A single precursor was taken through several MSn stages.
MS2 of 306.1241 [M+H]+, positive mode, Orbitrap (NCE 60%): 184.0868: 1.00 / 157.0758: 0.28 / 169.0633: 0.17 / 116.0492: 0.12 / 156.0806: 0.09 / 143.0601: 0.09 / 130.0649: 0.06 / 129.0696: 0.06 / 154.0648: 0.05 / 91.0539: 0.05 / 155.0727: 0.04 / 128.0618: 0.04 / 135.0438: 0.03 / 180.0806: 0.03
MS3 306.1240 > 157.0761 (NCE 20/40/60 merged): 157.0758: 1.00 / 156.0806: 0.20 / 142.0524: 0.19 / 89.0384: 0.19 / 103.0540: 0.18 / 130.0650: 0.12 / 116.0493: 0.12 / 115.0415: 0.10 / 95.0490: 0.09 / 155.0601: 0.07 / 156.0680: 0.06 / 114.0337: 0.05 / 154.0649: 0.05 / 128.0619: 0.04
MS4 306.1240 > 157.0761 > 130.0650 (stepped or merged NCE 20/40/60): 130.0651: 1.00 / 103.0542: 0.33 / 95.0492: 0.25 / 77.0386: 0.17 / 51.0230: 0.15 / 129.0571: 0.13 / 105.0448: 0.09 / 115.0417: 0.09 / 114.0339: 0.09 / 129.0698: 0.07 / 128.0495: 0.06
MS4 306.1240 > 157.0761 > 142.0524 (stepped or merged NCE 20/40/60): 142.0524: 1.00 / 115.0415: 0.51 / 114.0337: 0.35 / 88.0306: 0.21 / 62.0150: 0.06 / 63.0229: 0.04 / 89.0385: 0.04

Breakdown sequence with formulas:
C18H16N3O2+ -(C8H7NO2)-> C10H9N2+ -(CHN)-> C9H8N+
C18H16N3O2+ -(C8H7NO2)-> C10H9N2+ -(CH3)-> C9H6N2+
Give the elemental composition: C18H15N3O2. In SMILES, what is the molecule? Cc1cc2n(n1)C(c1ccc3c(c1)OCO3)Nc1ccccc1-2.
